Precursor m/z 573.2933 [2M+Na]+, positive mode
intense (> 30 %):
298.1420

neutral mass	275.1521
formula	C16H21NO3
precursor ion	C32H42N2NaO6+
fragments	298.1420 C16H21NNaO3+
instrument	Bruker timsTOF Pro 2
collision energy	stepped 20/40/60 eV
ccs	243.3
